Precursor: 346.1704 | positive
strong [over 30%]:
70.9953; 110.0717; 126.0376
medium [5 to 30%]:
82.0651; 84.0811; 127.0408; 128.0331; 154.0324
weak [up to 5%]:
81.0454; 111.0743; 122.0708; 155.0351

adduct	[M+H]+
candidate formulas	C11H22F3N5O4 (+2.1 ppm), C17H23N5OS (+2.3 ppm), C14H21F2N5O3 (+5.4 ppm), C12H29FN3O3PS (-5.8 ppm); 45 CHNOPSFCl formulas within 10 ppm
formula	C17H23N5OS
diagnostic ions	84.0811 = tetrahydropyridinium (piperidine type)
groups	amide, piperidine, thiazole
name	2-(2-ethyl-1,3-thiazol-4-yl)-1-{4-[methyl(pyridazin-3-yl)amino]piperidin-1-yl}ethan-1-one
smiles	CCc1nc(CC(=O)N2CCC(N(C)c3cccnn3)CC2)cs1
instrument	Bruker timsTOF Pro 2
collision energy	60 eV
ccs	173.9
